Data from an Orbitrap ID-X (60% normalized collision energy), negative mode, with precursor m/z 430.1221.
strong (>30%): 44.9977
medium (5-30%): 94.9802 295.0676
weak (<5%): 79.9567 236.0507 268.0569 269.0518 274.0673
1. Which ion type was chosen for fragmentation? [M+HCOO]-
2. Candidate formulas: C11H19F3N7O3P (0.0 ppm), C20H17F2N3O3 (+0.3 ppm), C11H20FN5O9 (-1.6 ppm); 60 CHNOPSFCl formulas within 5 ppm
3. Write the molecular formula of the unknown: C20H17F2N3O3
4. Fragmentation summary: 44.9977 CHO2-
5. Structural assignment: O=C(O)c1cn(-c2ccc(F)cc2)c2cc(N3CCNCC3)c(F)cc2c1=O
6. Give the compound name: Sarafloxacin
